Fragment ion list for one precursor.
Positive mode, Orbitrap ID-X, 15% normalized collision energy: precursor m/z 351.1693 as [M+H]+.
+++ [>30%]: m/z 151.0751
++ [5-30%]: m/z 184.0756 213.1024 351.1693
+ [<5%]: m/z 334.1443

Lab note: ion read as [M+H]+, so M = 351.1693 - 1.0073 = 350.1620 Da.
Within 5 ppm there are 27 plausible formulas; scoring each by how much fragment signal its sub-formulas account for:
C16H23ClN6O -0.5 ppm, 100%
C8H25Cl2FN10 -1.3 ppm, 100%
C21H22N2O3 -2.9 ppm, 100%
Rather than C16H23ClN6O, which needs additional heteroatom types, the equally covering C21H22N2O3 is selected (-2.9 ppm, RDBE 12).
What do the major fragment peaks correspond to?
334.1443 C21H20NO3+, loss of ammonia (H3N)
213.1024 C13H13N2O+, loss of C8H10O2
184.0756 C12H10NO+, loss of C9H13NO2
151.0751 C9H11O2+, loss of C12H12N2O
Fragment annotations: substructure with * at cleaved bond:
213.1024 *CNC(=O)c1cc(-c2ccccc2)cn1C
184.0756 *C(=O)c1cc(-c2ccccc2)cn1C
151.0751 *Cc1cc(OC)ccc1OC
The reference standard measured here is N-[(2,5-DIMETHOXYPHENYL)METHYL]-1-METHYL-4-PHENYL-1H-PYRROLE-2-CARBOXAMIDE, C21H22N2O3, COc1ccc(OC)c(CNC(=O)c2cc(-c3ccccc3)cn2C)c1.
